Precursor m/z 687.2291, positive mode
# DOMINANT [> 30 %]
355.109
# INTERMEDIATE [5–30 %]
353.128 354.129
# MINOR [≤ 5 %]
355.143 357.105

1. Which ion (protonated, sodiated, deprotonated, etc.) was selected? [2M+Na]+
2. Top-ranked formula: C17H20N2O3S
3. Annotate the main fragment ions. 355.109 C17H20N2NaO3S+
4. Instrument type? Bruker timsTOF Pro 2
5. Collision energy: 40 eV
6. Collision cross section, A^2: 258.6
